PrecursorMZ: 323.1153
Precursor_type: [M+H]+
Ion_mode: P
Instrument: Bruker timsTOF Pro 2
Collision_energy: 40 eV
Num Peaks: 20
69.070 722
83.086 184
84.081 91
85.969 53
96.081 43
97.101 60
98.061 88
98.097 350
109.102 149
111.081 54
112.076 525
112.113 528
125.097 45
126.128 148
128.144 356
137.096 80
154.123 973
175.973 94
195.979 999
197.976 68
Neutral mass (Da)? 322.1075. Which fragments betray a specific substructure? 84.081 = tetrahydropyridinium (piperidine type). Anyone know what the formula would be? C12H17F3N4OS. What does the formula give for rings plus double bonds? 5. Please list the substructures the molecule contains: urea, piperidine, trifluoromethyl. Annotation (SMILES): CC(C)C1CCN(C(=O)Nc2nnc(C(F)(F)F)s2)CC1.
